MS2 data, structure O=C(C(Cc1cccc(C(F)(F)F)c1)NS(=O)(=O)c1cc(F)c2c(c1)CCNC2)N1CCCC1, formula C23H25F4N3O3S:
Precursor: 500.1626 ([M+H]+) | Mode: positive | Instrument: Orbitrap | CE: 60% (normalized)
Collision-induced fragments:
72.0805 999
166.0663 526
150.0711 437
123.0602 405
135.0477 333
98.0597 190
178.0775 164
133.0446 156
